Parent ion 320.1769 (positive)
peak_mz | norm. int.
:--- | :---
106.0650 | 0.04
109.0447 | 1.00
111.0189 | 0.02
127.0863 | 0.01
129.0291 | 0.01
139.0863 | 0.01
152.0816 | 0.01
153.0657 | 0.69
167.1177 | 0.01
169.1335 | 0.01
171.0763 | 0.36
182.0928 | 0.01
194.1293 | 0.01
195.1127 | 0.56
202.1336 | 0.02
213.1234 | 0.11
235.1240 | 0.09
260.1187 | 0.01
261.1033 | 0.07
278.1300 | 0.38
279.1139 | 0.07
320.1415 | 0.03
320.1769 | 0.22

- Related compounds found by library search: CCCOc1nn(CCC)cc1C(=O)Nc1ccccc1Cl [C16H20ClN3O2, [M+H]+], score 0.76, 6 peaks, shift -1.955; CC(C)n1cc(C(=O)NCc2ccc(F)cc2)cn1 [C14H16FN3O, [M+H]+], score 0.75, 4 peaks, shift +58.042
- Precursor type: [M+H]+
- Theoretical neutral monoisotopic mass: 319.1696
- Formula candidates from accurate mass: C17H22FN3O2 (+0.1 ppm), C8H24F2N7O2P (-0.3 ppm), C12H23ClFN7 (+2.7 ppm), C20H21N3O (+3.6 ppm); 13 CHNOPSFCl formulas within 5 ppm
- Determine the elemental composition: C17H22FN3O2
- What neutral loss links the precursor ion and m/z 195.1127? C7H8FN
- Proposed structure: CCCOc1nn(CCC)cc1C(=O)NCc1ccc(F)cc1
- Which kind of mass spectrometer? Orbitrap ID-X
- Collision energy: 30% (normalized)
